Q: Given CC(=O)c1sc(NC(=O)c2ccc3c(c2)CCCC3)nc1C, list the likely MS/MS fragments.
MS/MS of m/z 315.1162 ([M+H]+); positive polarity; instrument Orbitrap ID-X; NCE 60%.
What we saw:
91.054	28
116.062	5
129.069	8
131.085	8
149.096	8
159.080	100
